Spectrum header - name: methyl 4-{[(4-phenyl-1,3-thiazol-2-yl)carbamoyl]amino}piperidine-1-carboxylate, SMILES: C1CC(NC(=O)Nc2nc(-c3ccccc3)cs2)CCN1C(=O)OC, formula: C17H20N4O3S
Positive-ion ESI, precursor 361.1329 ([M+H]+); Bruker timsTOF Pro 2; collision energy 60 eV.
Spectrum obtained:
91.055, 100;
135.027, 97;
177.049, 51 (C9H9N2S+);
203.027, 48 (C10H7N2OS+);
134.020, 15;
150.037, 14;
123.026, 13;
148.021, 12;
176.020, 7;
176.017, 7;
160.021, 7 (C9H6NS+);
117.059, 6;
106.064, 6;
69.009, 4 (C2HN2O+);
70.065, 3 (C4H8N+);
142.087, 3 (C7H12NO2+);
132.044, 3;
205.023, 3;
116.049, 3;
137.023, 2
Ion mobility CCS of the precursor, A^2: 188.6
